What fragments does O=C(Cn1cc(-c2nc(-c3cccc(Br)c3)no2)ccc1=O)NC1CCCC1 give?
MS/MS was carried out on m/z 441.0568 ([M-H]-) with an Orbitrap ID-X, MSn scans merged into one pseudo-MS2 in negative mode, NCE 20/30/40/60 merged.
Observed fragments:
41.998  12 "CNO-", 78.035  9 "C5H4N-", 78.918  100 "Br-", 96.045  9 "C5H6NO-", 105.045  2 "C6H5N2-", 106.029  12 "C6H4NO-", 149.035  4 "C7H5N2O2-", 166.053  7, 273.973  4, 274.981  3, 286.981  14, 301.968  23, 301.992  3 "C13H9BrN3O-", 302.976  20, 329.987  35 "C14H9BrN3O2-", 441.057  3
